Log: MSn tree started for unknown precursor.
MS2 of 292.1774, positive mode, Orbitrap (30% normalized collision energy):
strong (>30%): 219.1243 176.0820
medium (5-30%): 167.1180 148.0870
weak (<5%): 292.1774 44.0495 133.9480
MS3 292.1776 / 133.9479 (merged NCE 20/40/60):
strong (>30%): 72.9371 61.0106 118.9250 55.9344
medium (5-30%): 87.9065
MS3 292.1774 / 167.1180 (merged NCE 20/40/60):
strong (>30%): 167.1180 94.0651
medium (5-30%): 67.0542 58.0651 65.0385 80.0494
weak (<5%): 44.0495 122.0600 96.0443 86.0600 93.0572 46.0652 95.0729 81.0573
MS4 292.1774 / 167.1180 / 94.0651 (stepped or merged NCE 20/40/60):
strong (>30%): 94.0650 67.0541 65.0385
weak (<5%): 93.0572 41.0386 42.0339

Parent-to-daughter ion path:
C14H22N5O2+, minus C5H7N3O gives C9H15N2O+, minus C3H7NO gives C6H8N+
- Precursor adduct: [M+H]+
- Empirical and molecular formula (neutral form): C14H21N5O2
- Output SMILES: CN(C)C(=O)CN1CCC(NC(=O)c2ccnnc2)CC1
